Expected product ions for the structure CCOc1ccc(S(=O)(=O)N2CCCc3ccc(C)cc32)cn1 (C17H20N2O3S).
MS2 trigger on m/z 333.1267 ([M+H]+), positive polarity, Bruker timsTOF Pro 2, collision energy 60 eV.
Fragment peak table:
> 30 %:
146.0971 [C10H12N+] / 131.0737 [C9H9N+] / 130.0661 [C9H8N+] / 95.0376 [C5H5NO+]
5–30 %:
160.0075 [C5H6NO3S+] / 77.0274 [C5H3N+]
